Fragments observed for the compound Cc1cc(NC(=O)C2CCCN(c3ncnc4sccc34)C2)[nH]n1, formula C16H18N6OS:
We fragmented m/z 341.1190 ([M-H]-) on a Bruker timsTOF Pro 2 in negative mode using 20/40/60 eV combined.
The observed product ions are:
(96.0574,0.35) "C4H6N3-",(108.0565,0.04) "C5H6N3-",(122.0362,0.05) "C5H4N3O-",(149.0180,0.21) "C7H5N2S-",(150.0131,0.23) "C6H4N3S-",(176.0291,0.42) "C8H6N3S-",(178.0993,0.21) "C9H12N3O-",(190.0984,0.04) "C10H12N3O-",(232.0547,0.03) "C11H10N3OS-",(341.1197,1.00) "C16H17N6OS-"
CCS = 183.1
